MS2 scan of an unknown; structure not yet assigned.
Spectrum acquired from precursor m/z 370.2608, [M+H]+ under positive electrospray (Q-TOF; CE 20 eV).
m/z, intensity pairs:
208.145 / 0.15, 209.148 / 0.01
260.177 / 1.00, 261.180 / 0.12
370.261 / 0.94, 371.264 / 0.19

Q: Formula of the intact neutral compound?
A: C21H31N5O
Q: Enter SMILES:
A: C(C)(CCN1CCN(c2ccccc2)CC1)NC(=O)N1CCC(C#N)CC1
Q: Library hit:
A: 4-cyano-N-[4-(4-phenylpiperazin-1-yl)butan-2-yl]piperidine-1-carboxamide
